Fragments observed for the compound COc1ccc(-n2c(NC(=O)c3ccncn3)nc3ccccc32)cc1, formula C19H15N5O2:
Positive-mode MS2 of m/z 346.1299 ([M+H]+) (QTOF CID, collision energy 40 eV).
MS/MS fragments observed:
- >30%: 266.093
- 5-30%: 251.070, 223.075, 81.046
CCS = 180.0
